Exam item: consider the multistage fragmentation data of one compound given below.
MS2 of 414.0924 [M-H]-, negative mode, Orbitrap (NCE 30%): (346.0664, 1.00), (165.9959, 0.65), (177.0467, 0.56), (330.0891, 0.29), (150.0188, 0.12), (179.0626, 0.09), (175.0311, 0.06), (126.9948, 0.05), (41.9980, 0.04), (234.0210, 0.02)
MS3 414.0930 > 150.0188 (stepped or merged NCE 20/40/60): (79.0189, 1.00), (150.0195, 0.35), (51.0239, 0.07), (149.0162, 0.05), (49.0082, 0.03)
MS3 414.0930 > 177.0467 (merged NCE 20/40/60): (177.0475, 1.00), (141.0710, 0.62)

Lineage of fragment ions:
C22H21ClNO3S- -(C15H17ClS)-> C7H4NO3-
C22H21ClNO3S- -(C11H11NO3S)-> C11H10Cl-
{"formula": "C22H22ClNO3S", "smiles": "O=C(NCC(O)(c1ccsc1)c1ccco1)C1(c2ccc(Cl)cc2)CCCC1"}
